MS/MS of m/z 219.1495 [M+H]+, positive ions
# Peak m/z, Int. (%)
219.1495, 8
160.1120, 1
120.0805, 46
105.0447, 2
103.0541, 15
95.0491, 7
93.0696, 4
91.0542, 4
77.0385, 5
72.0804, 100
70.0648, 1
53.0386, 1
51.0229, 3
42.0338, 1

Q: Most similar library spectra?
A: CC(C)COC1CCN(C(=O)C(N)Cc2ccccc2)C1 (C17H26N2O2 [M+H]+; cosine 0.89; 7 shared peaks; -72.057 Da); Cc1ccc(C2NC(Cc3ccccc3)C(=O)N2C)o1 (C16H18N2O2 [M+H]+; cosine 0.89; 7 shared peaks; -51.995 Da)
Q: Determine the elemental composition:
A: C13H18N2O
Q: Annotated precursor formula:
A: C13H19N2O+
Q: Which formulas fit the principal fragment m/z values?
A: 120.0805 C8H10N+; 103.0541 C8H7+; 95.0491 C6H7O+; 93.0696 C7H9+; 91.0542 C7H7+; 77.0385 C6H5+; 72.0804 C4H10N+; 51.0229 C4H3+
Q: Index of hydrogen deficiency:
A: 6
Q: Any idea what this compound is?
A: (5R)-(+)-2,2,3-Trimethyl-5-benzyl-4-imidazolidinone
Q: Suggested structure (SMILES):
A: CN1C(=O)C(Cc2ccccc2)NC1(C)C
Q: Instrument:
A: Orbitrap ID-X, MSn scans merged into one pseudo-MS2
Q: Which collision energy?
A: merged NCE 20/30/40/60
